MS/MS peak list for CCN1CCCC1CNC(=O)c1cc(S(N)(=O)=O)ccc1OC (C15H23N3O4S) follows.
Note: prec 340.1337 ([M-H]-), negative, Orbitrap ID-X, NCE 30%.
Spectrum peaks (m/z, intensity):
Big peaks [30-100%]:
156.012
Mid-size peaks [5-30%]:
340.134 186.022 79.981
